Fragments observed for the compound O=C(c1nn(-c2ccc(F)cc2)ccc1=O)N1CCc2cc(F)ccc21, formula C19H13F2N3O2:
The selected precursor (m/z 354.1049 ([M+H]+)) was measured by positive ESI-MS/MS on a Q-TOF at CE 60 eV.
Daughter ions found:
strong (>30%): 134.0407 160.0439
medium (5-30%): 95.0295 107.0295 114.0344 136.0562 141.0454 189.0464
weak (<5%): 75.0232 109.0450 133.0327
CCS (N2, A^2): 179.8
